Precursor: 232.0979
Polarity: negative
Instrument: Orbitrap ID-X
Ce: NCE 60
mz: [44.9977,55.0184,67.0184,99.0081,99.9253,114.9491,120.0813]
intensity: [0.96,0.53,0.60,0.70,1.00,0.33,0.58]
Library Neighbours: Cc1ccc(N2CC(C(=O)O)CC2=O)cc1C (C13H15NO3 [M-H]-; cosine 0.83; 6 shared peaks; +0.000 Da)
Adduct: [M-H]-
Candidate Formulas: C13H15NO3 (-0.1 ppm), C7H16N5O2P (+4.4 ppm), C10H16FNO4 (-5.0 ppm); 6 CHNOPSFCl formulas within 5 ppm
Formula: C13H15NO3
Precursor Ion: C13H14NO3-
Rdbe: 7
Smiles: Cc1cccc(N2CC(C(=O)O)CC2=O)c1C
